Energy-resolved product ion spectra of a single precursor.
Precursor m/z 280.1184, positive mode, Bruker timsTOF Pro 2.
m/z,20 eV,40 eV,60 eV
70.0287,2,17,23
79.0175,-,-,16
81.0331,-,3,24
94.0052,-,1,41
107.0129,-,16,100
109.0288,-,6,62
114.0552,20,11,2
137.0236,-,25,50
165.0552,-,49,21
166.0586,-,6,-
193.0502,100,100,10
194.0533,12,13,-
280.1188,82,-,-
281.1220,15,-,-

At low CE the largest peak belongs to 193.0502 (C10H9O4+); by high CE, 107.0129 (C6H3O2+) is largest.
ADDUCT: [M+H]+
FRAGMENTS: 193.0502 C10H9O4+; 165.0552 C9H9O3+; 137.0236 C7H5O3+; 114.0552 C5H8NO2+; 109.0288 C6H5O2+; 107.0129 C6H3O2+; 81.0331 C5H5O+; 79.0175 C5H3O+
FORMULA: C14H17NO5
SMILES: COc1cc(C(=O)N2CCOCC2)cc2c1OCCO2
